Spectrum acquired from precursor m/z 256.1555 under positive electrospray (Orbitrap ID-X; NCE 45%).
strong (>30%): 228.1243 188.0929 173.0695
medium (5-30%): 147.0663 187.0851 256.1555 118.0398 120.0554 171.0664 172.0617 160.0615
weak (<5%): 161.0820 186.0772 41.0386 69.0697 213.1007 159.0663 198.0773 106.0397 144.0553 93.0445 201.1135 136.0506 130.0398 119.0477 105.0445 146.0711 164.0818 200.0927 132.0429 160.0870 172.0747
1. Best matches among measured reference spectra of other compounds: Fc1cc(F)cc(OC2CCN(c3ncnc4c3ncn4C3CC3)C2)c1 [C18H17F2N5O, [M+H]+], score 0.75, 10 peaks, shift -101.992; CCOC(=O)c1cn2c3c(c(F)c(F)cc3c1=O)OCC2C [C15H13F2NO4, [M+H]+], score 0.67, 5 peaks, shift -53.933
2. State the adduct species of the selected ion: [M+H]+
3. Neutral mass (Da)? 255.1484
4. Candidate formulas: C10H22FNO5 (+0.1 ppm), C14H17N5 (-0.7 ppm), C13H21NO4 (+4.6 ppm)
5. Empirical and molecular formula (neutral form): C14H17N5
6. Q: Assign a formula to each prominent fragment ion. 228.1243 C12H14N5+; 188.0929 C9H10N5+; 187.0851 C9H9N5+; 173.0695 C8H7N5+; 171.0664 C9H7N4+
7. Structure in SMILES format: c1c(C#N)c(NCC2CCC2)nc2c1c(C)nn2C
